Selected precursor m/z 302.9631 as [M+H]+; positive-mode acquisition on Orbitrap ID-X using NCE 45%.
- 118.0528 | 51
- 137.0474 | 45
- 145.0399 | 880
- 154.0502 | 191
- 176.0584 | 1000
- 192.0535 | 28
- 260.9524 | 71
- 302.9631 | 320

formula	C9H7IN2O2
precursor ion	C9H8IN2O2+
fragments	260.9524 C7H6IN2O+; 176.0584 C9H8N2O2+; 145.0399 C8H5N2O+; 118.0528 C7H6N2+
neutral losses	I (an iodine radical) to 176.0584
smiles	COC(=O)c1ccc2ncc(I)n2c1
